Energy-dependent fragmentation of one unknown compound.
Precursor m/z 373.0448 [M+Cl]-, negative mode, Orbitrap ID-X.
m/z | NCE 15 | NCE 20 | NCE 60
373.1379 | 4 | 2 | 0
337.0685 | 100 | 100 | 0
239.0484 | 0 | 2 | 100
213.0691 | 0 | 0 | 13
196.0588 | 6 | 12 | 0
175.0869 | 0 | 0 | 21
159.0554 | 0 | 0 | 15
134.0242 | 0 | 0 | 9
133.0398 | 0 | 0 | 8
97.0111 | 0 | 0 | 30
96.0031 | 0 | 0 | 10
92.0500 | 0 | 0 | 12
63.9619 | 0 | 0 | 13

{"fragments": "337.0685 C15H17N2O3S2-, 97.0111 C5H5S-, 96.0031 C5H4S-, 92.0500 C6H6N-, 63.9619 O2S-", "formula": "C15H18N2O3S2", "smiles": "CC(C)NS(=O)(=O)c1ccc(NC(=O)Cc2cccs2)cc1"}
